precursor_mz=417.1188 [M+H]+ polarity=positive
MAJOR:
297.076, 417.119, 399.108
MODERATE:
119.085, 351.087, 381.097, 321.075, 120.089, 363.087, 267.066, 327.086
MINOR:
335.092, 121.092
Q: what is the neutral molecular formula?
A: C21H20O9
Q: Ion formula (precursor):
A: C21H21O9+
Q: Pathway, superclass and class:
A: Shikimates and Phenylpropanoids / Isoflavonoids / Isoflavones
Q: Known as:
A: Puerarin
Q: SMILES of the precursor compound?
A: O=c1c(-c2ccc(O)cc2)coc2c(C3OC(CO)C(O)C(O)C3O)c(O)ccc12
Q: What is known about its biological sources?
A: Pueraria montana, Pueraria tuberosa, Pueraria edulis and 1 more
Q: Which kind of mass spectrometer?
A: Orbitrap ID-X
Q: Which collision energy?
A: NCE 20%
